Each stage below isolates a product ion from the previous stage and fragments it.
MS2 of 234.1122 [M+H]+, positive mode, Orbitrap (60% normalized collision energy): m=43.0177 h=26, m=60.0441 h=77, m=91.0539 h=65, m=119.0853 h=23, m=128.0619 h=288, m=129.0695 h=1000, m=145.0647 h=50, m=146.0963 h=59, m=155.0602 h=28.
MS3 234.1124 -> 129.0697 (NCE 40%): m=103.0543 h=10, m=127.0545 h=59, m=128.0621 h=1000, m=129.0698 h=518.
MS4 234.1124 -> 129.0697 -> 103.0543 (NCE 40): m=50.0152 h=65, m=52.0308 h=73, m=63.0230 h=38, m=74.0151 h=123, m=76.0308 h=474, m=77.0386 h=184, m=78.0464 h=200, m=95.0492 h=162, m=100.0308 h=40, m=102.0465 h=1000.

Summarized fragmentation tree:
C13H16NO3+ -(C3H7NO3)-> C10H9+ -(C2H2)-> C8H7+
Q: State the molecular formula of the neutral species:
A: C13H15NO3
Q: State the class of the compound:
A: Benzenoids > Naphthalenes
Q: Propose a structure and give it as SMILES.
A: CC(=O)NC1(C(=O)O)CCCc2ccccc21
Q: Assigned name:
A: 1-acetamido-1,2,3,4-tetrahydronaphthalene-1-carboxylic acid
